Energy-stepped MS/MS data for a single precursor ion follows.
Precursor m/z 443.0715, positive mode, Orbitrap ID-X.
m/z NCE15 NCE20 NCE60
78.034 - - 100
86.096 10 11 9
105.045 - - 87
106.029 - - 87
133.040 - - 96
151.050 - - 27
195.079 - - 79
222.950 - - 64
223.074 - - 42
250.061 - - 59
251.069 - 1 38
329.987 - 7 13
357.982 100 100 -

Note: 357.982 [C15H9BrN3O3+] is the top peak at low CE, replaced by 78.034 [C5H4N+] once the energy is high.
Which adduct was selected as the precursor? [M+H]+. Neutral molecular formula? C20H19BrN4O3. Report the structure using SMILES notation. Brc1cccc(-c2noc(-c3ccc(=O)n(CC(=O)NC4CCCC4)c3)n2)c1.
